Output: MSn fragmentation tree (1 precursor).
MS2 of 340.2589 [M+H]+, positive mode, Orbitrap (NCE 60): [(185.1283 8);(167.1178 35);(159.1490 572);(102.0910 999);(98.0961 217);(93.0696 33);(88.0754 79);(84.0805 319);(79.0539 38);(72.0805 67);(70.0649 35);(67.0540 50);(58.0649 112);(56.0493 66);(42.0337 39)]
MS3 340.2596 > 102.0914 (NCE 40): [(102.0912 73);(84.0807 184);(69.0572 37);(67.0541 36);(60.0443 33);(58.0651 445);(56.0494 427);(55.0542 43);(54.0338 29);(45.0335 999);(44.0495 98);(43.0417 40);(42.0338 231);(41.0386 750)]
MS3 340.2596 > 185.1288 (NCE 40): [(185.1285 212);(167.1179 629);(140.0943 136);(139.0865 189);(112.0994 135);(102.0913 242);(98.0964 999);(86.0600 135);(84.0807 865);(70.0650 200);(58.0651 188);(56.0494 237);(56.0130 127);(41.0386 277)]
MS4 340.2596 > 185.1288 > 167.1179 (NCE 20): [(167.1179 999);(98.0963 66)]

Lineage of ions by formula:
C18H34N3O3+ -(C13H22N2O2)-> C5H12NO+
C18H34N3O3+ -(C9H17NO)-> C9H17N2O2+ -(H2O)-> C9H15N2O+
Question: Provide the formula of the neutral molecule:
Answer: C18H33N3O3
Question: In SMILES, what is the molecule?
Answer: C1C(C)N(CCO)C(C)CN1C(=O)NCC1CCOC2(CCC2)C1
